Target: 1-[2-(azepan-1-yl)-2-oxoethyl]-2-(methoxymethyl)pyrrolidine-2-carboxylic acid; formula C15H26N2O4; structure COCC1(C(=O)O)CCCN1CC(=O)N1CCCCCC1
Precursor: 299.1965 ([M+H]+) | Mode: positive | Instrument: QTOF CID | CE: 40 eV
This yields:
strong (>30%): 114.092 [C6H12NO+] 172.098 [C8H14NO3+] 126.092 [C7H12NO+] 96.081 [C6H10N+]
medium (5-30%): 253.192 [C14H25N2O2+] 144.103 [C7H14NO2+] 94.066 [C6H8N+] 82.066 [C5H8N+] 221.166 [C13H21N2O+] 140.071 [C7H10NO2+] 98.060 [C5H8NO+]
weak (<5%): 110.061 [C6H8NO+] 113.084 [C6H11NO+] 98.097 [C6H12N+] 100.113 [C6H14N+] 122.061 [C7H8NO+]
